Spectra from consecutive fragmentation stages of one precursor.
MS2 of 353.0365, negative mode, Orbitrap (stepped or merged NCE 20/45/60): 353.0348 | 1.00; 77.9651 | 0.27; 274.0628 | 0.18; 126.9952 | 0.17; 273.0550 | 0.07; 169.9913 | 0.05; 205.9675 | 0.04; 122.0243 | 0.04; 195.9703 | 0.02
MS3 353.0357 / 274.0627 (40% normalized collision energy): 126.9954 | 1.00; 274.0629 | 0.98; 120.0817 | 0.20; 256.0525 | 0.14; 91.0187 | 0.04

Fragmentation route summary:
C15H14ClN2O4S-, minus HNO2S gives C15H13ClNO2-
ADDUCT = [M-H]-
FORMULA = C15H15ClN2O4S
SMILES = c1ccc(C)c(NC(=O)c2cc(S(N)(=O)=O)c(Cl)cc2O)c1C
NAME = Xipamide
